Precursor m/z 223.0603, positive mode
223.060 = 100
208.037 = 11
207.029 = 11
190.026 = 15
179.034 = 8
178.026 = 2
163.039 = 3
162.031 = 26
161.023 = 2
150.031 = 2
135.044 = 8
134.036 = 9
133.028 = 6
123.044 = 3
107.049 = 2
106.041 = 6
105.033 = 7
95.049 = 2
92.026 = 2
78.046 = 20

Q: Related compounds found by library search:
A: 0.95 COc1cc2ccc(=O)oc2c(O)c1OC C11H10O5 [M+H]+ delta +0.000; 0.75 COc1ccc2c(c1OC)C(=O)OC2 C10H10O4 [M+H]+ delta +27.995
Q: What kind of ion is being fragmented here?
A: [M+H]+
Q: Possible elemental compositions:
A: C7H6F4N4 (+0.7 ppm), C11H10O5 (+0.9 ppm), C9H12F2O2S (+1.9 ppm), C12H14S2 (-3.0 ppm), C6H11ClN4O3 (+4.8 ppm); 6 CHNOPSFCl formulas within 5 ppm
Q: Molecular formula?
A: C11H10O5
Q: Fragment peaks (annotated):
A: 208.037 C10H8O5+; 207.029 C10H7O5+; 190.026 C10H6O4+; 162.031 C9H6O3+; 134.036 C8H6O2+
Q: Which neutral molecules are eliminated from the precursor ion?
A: CH3 (a methyl radical) to 208.037
Q: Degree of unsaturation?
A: 7
Q: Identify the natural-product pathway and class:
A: Shikimates and Phenylpropanoids; Coumarins; Simple coumarins
Q: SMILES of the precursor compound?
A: COc1cc2ccc(=O)oc2c(OC)c1O
Q: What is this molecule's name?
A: Isofraxidin
Q: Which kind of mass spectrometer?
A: Orbitrap ID-X
Q: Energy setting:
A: NCE 20/45/60 merged
